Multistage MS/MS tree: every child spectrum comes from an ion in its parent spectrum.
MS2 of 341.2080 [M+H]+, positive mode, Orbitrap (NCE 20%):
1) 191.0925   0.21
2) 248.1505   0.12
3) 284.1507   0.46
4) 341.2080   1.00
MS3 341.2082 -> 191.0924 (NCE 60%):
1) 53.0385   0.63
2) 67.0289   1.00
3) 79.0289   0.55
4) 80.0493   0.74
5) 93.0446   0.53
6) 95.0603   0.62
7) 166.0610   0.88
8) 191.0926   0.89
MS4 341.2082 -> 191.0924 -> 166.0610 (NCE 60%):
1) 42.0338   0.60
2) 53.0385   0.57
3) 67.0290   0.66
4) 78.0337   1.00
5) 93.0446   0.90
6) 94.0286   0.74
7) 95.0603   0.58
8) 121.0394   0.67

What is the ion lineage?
C18H25N6O+ -(C9H14N2)-> C9H11N4O+
Determine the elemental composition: C18H24N6O
2D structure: Cc1nc(N2CCN(C)CC2)nc(C)c1NC(=O)Nc1ccccc1
